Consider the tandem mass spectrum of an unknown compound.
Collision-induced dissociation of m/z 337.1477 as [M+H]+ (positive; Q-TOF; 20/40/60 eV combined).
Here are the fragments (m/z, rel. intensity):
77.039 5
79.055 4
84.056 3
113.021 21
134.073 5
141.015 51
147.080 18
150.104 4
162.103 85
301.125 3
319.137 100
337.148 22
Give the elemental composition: C16H18F2N4O2. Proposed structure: Cc1nnc(C2CC(O)C(CNC(=O)c3ccc(F)c(F)c3)C2)[nH]1. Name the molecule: 3,4-difluoro-N-{[(1R,2R,4S)-2-hydroxy-4-(5-methyl-4H-1,2,4-triazol-3-yl)cyclopentyl]methyl}benzamide.
